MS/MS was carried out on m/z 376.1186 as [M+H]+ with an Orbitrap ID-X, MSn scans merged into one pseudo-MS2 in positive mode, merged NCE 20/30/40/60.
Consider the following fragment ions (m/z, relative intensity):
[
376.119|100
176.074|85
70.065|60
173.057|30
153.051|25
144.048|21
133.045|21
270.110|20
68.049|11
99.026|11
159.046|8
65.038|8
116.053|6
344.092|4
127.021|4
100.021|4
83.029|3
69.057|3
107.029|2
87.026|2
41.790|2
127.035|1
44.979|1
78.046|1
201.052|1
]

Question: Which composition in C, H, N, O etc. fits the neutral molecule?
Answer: C17H20F3NO3S
Question: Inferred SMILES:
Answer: COC(=O)CSC1CCN(C(=O)CCc2ccc(C(F)(F)F)cc2)C1
